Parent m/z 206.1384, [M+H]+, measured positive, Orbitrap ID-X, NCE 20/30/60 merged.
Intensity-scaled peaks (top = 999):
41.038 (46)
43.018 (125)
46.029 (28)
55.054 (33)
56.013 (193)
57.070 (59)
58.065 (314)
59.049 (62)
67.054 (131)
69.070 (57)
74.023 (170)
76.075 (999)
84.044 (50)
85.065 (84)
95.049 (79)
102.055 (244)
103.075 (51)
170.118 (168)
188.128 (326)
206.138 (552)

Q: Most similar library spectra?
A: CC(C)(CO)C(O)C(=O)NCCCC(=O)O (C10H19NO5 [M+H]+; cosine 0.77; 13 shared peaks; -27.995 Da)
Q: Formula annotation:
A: C9H19NO4
Q: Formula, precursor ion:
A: C9H20NO4+
Q: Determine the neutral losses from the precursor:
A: H2O (water) to 188.128
Q: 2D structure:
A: C(CO)CNC(=O)C(O)C(C)(C)CO
